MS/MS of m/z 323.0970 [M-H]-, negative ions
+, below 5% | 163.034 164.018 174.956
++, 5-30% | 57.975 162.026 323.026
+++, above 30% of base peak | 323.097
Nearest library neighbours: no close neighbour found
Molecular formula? C17H16N4OS
Notes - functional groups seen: amide; benzene ring; thiazole; pyrimidine
Assigned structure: Cc1cc(C(=O)Nc2nc3c(C)cccc3s2)nc(C2CC2)n1
Substance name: 2-cyclopropyl-6-methyl-N-(4-methyl-1,3-benzothiazol-2-yl)pyrimidine-4-carboxamide
Which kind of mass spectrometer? Orbitrap ID-X, MSn scans merged into one pseudo-MS2
Collision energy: stepped or merged NCE 20/40/60
